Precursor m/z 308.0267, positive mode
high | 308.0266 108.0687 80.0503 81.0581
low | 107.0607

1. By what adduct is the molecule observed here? [M+H]+
2. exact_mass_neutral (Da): 307.0182
3. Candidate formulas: C9H8F6NO2P (-0.8 ppm), C10H8ClF6NO (-1.4 ppm), C13H10ClN3O2S (+3.9 ppm); 71 CHNOPSFCl formulas within 10 ppm
4. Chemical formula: C13H10ClN3O2S
5. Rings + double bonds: 10
6. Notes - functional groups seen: nitrile; sulfonamide; benzene ring; pyridine; aryl chloride
7. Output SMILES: Cc1cc(NS(=O)(=O)c2ccc(C#N)c(Cl)c2)ccn1
8. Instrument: Bruker timsTOF Pro 2
9. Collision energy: 20/40/60 eV combined
